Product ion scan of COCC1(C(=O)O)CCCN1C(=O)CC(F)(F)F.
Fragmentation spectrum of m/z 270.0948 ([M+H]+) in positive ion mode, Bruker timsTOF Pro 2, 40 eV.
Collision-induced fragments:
High [over 30%]:
114.0918 [C6H12NO+] / 111.0058 [C3H2F3O+] / 100.0760 [C5H10NO+] / 82.0657 [C5H8N+]
Mid [5 to 30%]:
238.0688 [C9H11F3NO3+] / 192.0633 [C8H9F3NO+] / 128.0712 [C6H10NO2+] / 110.0606 [C6H8NO+]
CCS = 148.3
